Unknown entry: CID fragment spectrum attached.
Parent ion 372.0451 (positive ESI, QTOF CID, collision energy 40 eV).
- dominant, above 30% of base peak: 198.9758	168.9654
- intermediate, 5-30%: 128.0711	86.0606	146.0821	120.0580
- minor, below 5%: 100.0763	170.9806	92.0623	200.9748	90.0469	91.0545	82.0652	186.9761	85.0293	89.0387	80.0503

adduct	[M+H]+
precursor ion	C15H19BrNO5+
fragments	198.9758 C8H8BrO+; 168.9654 C7H6Br+; 128.0711 C6H10NO2+
diagnostic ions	100.0763 = methylene-morpholinium, 91.0545 = benzyl/tropylium
formula	C15H18BrNO5
smiles	COc1ccc(Br)cc1CC(=O)N1CCOC(CC(=O)O)C1
